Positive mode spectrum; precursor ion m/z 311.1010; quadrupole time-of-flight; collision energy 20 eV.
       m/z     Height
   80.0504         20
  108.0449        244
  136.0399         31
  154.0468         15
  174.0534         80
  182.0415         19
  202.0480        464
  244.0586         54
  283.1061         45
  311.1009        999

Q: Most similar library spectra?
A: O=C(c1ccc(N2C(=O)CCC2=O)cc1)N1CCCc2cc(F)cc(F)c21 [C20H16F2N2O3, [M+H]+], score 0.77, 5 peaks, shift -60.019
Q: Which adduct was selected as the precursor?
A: [M+H]+
Q: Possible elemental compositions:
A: C12H15ClN6O2 (-2.5 ppm), C15H13F3N2O2 (+2.6 ppm), C9H15FN4O7 (+4.0 ppm), C13H24ClO2PS (+4.5 ppm); 59 CHNOPSFCl formulas within 10 ppm
Q: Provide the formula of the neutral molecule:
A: C15H13F3N2O2
Q: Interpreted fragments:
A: 283.1061 C14H14F3N2O+; 202.0480 C9H7F3NO+; 174.0534 C8H7F3N+; 136.0399 C7H6NO2+; 108.0449 C6H6NO+
Q: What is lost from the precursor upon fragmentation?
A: CO (carbon monoxide) to 283.1061
Q: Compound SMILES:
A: c1(N(CC(F)F)C(=O)c2cc(C3CC3)no2)ccc(F)cc1
